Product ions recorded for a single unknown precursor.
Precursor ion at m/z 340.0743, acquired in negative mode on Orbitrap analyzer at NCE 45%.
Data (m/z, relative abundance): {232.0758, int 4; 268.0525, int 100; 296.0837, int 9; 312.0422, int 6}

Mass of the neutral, [M-H]- basis: 340.0743 + 1.0073 = 341.0816 Da
There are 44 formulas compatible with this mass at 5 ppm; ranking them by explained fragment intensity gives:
C18H16NO4P -0.3 ppm, 100%
C19H16ClNO3 -0.9 ppm, 100%
C20H11N3O3 +4.5 ppm, 100%
Fragment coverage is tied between C19H16ClNO3 and C20H11N3O3; the assignment is C19H16ClNO3 (-0.9 ppm, RDBE 12).
What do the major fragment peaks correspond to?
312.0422 C17H11ClNO3-, loss of ethylene (C2H4)
296.0837 C18H15ClNO-, loss of carbon dioxide (CO2)
268.0525 C16H11ClNO-, loss of C3H4O2
232.0758 C16H10NO-, loss of C3H5ClO2
What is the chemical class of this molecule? Organoheterocyclic compounds > Indoles and derivatives > Indolecarboxylic acids and derivatives
Annotation: O=C(O)c1c[nH]c2cc(Cl)c(-c3ccc(C4(O)CCC4)cc3)cc12, C19H16ClNO3
